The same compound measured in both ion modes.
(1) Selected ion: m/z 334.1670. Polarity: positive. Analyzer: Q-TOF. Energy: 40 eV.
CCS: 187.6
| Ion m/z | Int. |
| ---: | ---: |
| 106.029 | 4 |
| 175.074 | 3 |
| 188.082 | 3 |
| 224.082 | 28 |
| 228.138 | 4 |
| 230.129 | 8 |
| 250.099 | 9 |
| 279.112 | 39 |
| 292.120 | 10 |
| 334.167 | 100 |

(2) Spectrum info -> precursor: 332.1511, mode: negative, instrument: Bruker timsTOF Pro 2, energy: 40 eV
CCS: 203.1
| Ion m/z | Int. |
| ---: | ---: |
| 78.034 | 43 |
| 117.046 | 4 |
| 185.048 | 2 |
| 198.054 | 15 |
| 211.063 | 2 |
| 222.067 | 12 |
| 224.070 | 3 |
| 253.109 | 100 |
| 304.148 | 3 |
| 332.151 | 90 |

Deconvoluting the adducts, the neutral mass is 333.1597 from 334.1670 as [M+H]+; 333.1584 from 332.1511 as [M-H]-.
FORMULA	C19H19N5O
FRAGMENTS	from the [M+H]+ precursor, 292.120 C16H14N5O+; 279.112 C15H13N5O+; 224.082 C13H10N3O+; 106.029 C6H4NO+
SMILES	O=C(Nc1ccc(-c2nnc3n2CCCCC3)cc1)c1cccnc1
